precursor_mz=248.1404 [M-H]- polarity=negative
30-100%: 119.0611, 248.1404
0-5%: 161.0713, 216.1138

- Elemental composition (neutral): C13H19N3O2
- Elucidated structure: CCC(COC)NC(=O)c1cnc(C2CC2)nc1
- Substance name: 2-cyclopropyl-N-(1-methoxybutan-2-yl)pyrimidine-5-carboxamide
- MS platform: Bruker timsTOF Pro 2
- Energy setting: 20 eV
- CCS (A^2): 164.0
